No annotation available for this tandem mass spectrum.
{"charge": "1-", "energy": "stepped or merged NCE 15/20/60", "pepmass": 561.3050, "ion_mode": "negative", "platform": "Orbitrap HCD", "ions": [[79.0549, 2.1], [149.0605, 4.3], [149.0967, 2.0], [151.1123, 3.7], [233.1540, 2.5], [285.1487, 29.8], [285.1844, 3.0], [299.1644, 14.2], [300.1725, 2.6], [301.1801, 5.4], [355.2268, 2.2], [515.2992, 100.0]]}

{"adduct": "[M+HCOO]-", "formula": "C30H44O7", "class": "Lipids and lipid-like molecules > Prenol lipids > Triterpenoids", "name": "Ganoderic acid A", "smiles": "CC(CC(=O)CC(C)C1CC(O)C2(C)C3=C(C(=O)CC12C)C1(C)CCC(=O)C(C)(C)C1CC3O)C(=O)O", "main_genus": "Ganoderma"}
